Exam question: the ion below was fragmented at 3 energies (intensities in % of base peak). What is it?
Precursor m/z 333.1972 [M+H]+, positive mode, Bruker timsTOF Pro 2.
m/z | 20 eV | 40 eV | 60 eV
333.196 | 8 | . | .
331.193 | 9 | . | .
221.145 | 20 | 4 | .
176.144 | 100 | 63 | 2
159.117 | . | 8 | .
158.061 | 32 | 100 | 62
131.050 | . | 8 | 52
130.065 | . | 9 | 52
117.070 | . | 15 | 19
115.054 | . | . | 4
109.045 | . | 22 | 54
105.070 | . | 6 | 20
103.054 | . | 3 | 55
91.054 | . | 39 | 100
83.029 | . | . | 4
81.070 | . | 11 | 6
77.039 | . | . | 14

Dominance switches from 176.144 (C12H18N+) to 91.054 (C7H7+) across the collision energy range.
1. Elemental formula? C22H24N2O
2. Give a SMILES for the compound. CC1(c2ccccc2)CCCN(Cc2c[nH]c(=O)c3ccccc23)C1
